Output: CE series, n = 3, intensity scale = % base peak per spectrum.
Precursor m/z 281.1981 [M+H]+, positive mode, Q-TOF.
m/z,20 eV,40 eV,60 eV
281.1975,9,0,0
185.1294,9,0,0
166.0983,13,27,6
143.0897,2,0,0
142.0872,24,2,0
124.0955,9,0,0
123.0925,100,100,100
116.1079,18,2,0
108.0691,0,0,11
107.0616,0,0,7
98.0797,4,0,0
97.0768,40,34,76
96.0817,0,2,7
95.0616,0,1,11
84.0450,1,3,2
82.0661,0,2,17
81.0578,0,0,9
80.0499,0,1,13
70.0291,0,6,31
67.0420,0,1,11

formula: C14H24N4O2
smiles: Cc1c(C(C)NC(=O)N2CCCOC(C)C2)cnn1C
